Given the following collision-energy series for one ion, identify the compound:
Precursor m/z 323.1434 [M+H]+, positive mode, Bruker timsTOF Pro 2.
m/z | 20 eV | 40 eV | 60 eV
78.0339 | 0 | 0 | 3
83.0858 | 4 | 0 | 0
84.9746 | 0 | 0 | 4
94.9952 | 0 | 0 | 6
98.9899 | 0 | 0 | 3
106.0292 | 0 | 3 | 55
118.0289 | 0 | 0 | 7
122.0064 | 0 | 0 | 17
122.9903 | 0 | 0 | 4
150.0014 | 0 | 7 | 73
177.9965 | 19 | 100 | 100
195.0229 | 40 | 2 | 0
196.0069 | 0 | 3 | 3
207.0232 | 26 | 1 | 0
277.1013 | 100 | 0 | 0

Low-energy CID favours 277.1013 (C14H17N2O2S+), whereas high-energy CID favours 177.9965 (C8H4NO2S+).
fragments: 277.1013 C14H17N2O2S+, 207.0232 C9H7N2O2S+, 177.9965 C8H4NO2S+, 150.0014 C7H4NOS+, 122.0064 C6H4NS+
formula: C16H22N2O3S
smiles: CCOC(CCNC(=O)c1csc(-c2ccoc2)n1)C(C)C
name: N-(3-ethoxy-4-methylpentyl)-2-(furan-3-yl)-1,3-thiazole-4-carboxamide
